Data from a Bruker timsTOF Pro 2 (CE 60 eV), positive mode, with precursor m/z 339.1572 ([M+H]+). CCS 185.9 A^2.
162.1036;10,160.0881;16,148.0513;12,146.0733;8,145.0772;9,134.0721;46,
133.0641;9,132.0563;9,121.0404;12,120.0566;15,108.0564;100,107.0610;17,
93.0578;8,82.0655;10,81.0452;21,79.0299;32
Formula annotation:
C17H18N6O2
Which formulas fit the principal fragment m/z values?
160.0881 C9H10N3+, 134.0721 C7H8N3+, 121.0404 C6H5N2O+, 120.0566 C6H6N3+, 108.0564 C5H6N3+, 107.0610 C6H7N2+, 81.0452 C4H5N2+, 79.0299 C4H3N2+
How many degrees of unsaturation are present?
12
Compound:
N-{3-methyl-[1,2]oxazolo[5,4-b]pyridin-5-yl}-1-(pyrazin-2-yl)piperidine-4-carboxamide
Predicted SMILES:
Cc1noc2ncc(NC(=O)C3CCN(c4cnccn4)CC3)cc12
